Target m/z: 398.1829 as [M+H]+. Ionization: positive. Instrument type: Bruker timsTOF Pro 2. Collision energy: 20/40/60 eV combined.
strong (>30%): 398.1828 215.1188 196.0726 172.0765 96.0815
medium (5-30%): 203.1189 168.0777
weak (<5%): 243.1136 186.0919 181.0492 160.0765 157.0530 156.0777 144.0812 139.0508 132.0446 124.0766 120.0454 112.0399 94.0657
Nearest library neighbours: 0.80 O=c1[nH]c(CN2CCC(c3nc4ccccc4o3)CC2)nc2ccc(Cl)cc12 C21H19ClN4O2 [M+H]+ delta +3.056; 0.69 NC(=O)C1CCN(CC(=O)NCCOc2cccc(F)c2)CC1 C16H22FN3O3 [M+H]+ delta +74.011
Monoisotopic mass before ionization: 397.1750
Formula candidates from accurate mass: C12H25ClFN9O3 (+0.8 ppm), C20H23N5O4 (+1.6 ppm), C12H27F4N5O3S (-3.7 ppm), C16H33ClN3O2PS (+9.2 ppm), C15H26ClF6N3 (+9.3 ppm); 88 CHNOPSFCl formulas within 10 ppm
Which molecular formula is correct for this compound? C20H23N5O4
Assign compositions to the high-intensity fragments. 243.1136 C14H15N2O2+, 215.1188 C13H15N2O+, 203.1189 C12H15N2O+, 196.0726 C8H10N3O3+, 172.0765 C11H10NO+, 168.0777 C7H10N3O2+, 160.0765 C10H10NO+, 96.0815 C6H10N+
Count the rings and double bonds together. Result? 12
Structural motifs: amide, methoxy, tertiary amine, benzene ring, piperidine, pyrimidine
Which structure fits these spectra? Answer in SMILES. COc1cc(OC)nc(NC(=O)CN2CCC(c3nc4ccccc4o3)CC2)n1
